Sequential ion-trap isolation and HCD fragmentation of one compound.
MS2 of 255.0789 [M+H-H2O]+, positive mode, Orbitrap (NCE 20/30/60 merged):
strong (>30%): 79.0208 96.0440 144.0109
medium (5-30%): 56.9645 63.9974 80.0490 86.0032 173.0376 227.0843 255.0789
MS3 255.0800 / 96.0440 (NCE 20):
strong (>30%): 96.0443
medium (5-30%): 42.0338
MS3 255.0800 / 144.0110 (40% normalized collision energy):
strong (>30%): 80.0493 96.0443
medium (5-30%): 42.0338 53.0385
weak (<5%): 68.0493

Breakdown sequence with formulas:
C11H15N2O3S+, minus C6H9NO2S gives C5H6NO+
C11H15N2O3S+, minus C6H9NO gives C5H6NO2S+
1. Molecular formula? C11H16N2O4S
2. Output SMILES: Cn1ccc(S(=O)(=O)N2CCC(C(=O)O)CC2)c1
